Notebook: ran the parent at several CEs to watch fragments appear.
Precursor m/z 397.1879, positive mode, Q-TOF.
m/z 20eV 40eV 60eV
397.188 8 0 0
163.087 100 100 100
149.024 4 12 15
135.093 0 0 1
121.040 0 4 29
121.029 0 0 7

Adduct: [M+H]+
Formula: C21H24N4O4
Smiles: CC1CCn2ncc(C(=O)N3CCN(C(=O)c4ccc5c(c4)OCO5)CC3)c2C1
